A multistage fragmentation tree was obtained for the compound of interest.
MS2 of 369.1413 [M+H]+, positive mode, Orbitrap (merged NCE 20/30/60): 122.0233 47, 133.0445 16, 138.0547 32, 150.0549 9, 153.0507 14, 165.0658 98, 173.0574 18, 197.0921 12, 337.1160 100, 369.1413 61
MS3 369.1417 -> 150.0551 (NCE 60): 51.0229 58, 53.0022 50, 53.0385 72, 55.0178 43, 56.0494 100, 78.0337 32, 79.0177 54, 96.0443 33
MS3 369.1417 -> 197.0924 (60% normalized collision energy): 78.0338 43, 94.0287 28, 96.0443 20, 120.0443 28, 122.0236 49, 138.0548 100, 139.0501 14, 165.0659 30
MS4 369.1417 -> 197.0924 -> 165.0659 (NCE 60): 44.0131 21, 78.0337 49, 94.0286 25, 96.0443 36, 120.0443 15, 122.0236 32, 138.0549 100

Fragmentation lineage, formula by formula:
C18H20F3N2O3+ -(C10H12F3NO)-> C8H8NO2+
C18H20F3N2O3+ -(C9H7F3)-> C9H13N2O3+ -(CH4O)-> C8H9N2O2+
Anyone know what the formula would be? C18H19F3N2O3
Any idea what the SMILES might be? COCCn1cc(C(=O)NC(C)c2cccc(C(F)(F)F)c2)ccc1=O
